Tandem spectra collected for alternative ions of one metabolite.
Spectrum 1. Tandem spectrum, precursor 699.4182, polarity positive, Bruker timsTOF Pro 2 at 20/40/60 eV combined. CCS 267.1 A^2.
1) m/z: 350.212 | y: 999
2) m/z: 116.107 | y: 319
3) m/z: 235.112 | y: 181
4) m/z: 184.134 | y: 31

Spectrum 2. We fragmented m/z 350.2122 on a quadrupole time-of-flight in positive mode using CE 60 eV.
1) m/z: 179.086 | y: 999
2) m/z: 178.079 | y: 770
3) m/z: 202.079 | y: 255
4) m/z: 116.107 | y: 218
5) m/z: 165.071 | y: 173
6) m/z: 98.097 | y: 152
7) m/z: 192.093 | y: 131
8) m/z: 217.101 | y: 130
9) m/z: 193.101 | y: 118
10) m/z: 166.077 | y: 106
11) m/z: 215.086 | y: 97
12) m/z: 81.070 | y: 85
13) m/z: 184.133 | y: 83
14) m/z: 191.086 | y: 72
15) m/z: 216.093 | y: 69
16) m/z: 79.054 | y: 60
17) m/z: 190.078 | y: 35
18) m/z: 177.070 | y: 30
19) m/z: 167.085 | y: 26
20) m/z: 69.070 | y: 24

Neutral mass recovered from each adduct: 349.2055 from 699.4182 as [2M+H]+; 349.2049 from 350.2122 as [M+H]+.
Which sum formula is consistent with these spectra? C23H27NO2. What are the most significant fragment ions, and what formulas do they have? from the [M+H]+ precursor, 202.079 C16H10+, 179.086 C14H11+, 178.079 C14H10+, 165.071 C13H9+, 116.107 C6H14NO+. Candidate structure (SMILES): c12ccccc1Cc1ccc(CCCC(=O)N3CCC(CO)CC3)cc1-2.
